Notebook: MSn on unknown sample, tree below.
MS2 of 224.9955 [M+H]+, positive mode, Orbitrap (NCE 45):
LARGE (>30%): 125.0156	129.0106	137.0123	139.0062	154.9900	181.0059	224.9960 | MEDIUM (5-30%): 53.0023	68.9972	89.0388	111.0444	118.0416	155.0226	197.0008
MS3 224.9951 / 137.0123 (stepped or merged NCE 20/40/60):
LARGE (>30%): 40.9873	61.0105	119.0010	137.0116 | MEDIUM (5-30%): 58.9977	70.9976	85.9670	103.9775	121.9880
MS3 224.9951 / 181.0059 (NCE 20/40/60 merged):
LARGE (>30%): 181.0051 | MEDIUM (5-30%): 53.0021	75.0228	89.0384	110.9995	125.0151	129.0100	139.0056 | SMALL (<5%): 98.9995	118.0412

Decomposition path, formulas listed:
C10H6ClO4+, minus CO2 gives C9H6ClO2+
Q: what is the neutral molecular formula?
C10H5ClO4
Structure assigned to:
7-chloro-4-oxo-4H-chromene-2-carboxylic acid
Inferred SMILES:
O=C(O)c1cc(=O)c2ccc(Cl)cc2o1
